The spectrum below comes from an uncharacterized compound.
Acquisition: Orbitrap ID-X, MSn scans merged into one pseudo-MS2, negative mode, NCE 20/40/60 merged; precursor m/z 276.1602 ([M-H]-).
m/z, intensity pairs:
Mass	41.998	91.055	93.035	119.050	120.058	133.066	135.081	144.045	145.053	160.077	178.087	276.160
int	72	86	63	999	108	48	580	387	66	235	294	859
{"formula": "C16H23NO3", "smiles": "CC(C)c1ccc(C(=O)NC2CCCCC2O)c(O)c1"}
